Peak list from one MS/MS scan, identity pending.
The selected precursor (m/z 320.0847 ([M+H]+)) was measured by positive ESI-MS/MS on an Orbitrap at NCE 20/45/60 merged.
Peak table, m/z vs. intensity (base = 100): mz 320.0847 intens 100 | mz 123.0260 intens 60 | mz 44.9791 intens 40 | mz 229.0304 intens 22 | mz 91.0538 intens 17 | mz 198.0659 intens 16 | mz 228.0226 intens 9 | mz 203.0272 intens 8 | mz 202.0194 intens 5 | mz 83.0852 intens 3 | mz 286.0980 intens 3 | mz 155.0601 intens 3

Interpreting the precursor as [M+H]+ gives M = 320.0847 - 1.0073, i.e. 319.0774 Da.
Q: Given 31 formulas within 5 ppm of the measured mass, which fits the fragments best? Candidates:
C8H11F2N9OS -0.3 ppm, 98%
C18H13N3OS -1.6 ppm, 100%
C10H15ClFN7S -2.5 ppm, 99%
Fragment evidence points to C18H13N3OS; deviation -1.6 ppm, 14 rings plus double bonds.
Breaking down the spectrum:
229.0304 C11H7N3OS+, loss of C7H7
228.0226 C11H6N3OS+, loss of toluene (C7H8)
198.0659 C11H8N3O+, loss of C7H6S
123.0260 C7H7S+, loss of C11H7N3O
91.0538 C7H7+, loss of C11H7N3OS; benzyl/tropylium
44.9791 CHS+, loss of C17H13N3O
Output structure O=c1c2ccccc2nc2ccc(SCc3ccccc3)nn12, formula C18H13N3OS.
